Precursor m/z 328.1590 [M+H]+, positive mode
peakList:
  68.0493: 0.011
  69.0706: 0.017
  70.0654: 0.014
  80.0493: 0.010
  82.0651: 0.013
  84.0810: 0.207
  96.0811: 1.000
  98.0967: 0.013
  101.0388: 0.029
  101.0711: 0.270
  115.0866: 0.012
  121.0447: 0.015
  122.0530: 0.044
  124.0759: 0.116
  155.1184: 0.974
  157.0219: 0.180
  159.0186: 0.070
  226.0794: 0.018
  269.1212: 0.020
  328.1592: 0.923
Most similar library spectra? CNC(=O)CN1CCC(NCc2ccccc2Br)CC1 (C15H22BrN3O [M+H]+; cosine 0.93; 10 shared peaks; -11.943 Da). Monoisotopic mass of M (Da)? 327.1514. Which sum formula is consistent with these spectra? C16H23ClFN3O. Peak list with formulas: 155.1184 C8H15N2O+; 101.0711 C4H9N2O+; 96.0811 C6H10N+. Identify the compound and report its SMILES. CNC(=O)CN1CCC(NCc2c(F)cc(C)cc2Cl)CC1. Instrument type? Bruker timsTOF Pro 2. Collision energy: 20/40/60 eV combined. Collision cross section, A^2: 173.1.
